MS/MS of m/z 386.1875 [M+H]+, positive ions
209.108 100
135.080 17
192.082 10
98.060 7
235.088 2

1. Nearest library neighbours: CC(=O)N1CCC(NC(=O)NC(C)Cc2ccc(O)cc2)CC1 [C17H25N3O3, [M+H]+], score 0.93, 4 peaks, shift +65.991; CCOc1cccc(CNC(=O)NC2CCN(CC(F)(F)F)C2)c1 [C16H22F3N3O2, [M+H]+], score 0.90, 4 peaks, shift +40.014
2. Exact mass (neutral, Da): 385.1802
3. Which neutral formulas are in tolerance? C21H24FN3O3 (+0.1 ppm), C18H29Cl2N5 (+0.6 ppm), C13H26ClF2N7O2 (-0.6 ppm), C9H24F5N9S (+1.7 ppm), C18H25F2N3O4 (-2.8 ppm); 38 CHNOPSFCl formulas within 5 ppm
4. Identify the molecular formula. C21H24FN3O3
5. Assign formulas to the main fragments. 209.108 C11H14FN2O+; 192.082 C11H11FNO+; 135.080 C9H11O+; 98.060 C5H8NO+
6. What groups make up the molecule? lactam; methoxy; urea; benzene ring; aryl fluoride
7. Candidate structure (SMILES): c1cc(N2CC(CNC(=O)NCCc3ccc(OC)cc3)CC2=O)ccc1F
8. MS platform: Orbitrap ID-X
9. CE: NCE 30
